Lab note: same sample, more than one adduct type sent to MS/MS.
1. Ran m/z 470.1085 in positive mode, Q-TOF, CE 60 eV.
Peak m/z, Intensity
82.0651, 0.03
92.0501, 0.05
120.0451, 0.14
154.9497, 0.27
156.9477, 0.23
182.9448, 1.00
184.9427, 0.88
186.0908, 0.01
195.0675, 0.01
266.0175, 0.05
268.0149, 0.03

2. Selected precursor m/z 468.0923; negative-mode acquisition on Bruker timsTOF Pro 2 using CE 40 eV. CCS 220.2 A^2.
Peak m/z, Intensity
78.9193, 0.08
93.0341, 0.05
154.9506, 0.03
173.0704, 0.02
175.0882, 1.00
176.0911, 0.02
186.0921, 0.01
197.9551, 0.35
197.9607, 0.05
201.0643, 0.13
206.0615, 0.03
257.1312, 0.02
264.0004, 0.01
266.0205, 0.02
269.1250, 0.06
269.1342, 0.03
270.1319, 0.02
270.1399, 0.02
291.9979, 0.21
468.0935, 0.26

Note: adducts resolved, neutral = 469.1012 from 470.1085 as [M+H]+; 469.0996 from 468.0923 as [M-H]-.
{"formula": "C23H24BrN3O3", "fragments": "from the [M+H]+ precursor, 266.0175 C12H13BrNO+; 182.9448 C7H4BrO+; 154.9497 C6H4Br+; 120.0451 C7H6NO+; 92.0501 C6H6N+", "smiles": "O=C(NC1CC1)c1cccc(NC(=O)C2CCN(C(=O)c3ccc(Br)cc3)CC2)c1", "name": "1-(4-bromobenzoyl)-N-[3-(cyclopropylcarbamoyl)phenyl]piperidine-4-carboxamide"}
